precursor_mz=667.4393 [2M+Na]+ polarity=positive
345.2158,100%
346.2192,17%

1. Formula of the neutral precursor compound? C18H30N2O3
2. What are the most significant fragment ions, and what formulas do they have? 345.2158 C18H30N2NaO3+
3. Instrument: Bruker timsTOF Pro 2
4. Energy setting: stepped 20/40/60 eV
5. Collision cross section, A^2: 265.6
